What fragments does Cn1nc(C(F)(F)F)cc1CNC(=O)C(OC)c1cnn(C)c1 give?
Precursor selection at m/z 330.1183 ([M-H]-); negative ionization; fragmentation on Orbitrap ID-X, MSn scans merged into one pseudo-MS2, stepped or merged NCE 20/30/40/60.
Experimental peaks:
|| Product m/z || Intensity || label ||
|| 330.119 || 1.000 || C13H15F3N5O2- ||
|| 68.996 || 0.256 || CF3- ||
|| 149.033 || 0.219 || C5H4F3N2- ||
|| 106.017 || 0.190 ||  ||
|| 121.041 || 0.136 || C6H5N2O- ||
|| 79.030 || 0.134 || C4H3N2- ||
|| 41.998 || 0.096 || CNO- ||
|| 64.006 || 0.085 || C3N2- ||
|| 54.035 || 0.061 || C3H4N- ||
|| 50.003 || 0.049 || C3N- ||
|| 66.035 || 0.042 || C4H4N- ||
|| 81.046 || 0.041 || C4H5N2- ||
